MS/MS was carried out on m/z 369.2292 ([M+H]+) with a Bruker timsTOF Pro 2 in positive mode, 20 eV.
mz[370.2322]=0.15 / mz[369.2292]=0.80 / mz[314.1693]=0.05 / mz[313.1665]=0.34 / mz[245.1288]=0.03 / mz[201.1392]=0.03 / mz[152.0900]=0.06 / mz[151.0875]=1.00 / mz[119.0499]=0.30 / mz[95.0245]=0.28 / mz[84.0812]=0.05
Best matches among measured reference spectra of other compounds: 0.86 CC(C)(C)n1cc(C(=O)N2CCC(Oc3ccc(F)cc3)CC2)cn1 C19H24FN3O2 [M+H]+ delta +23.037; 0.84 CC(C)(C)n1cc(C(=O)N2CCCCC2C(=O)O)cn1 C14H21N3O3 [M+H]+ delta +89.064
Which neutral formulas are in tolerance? C21H28N4O2 (+1.9 ppm), C20H32O6 (+5.5 ppm), C17H24N10 (+9.2 ppm); 41 CHNOPSFCl formulas within 10 ppm
Formula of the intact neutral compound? C21H28N4O2
Loss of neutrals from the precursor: C4H8 (butene) to 313.1665
Deduced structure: Cc1ccccc1C(=O)NC1CCN(C(=O)c2cnn(C(C)(C)C)c2)CC1
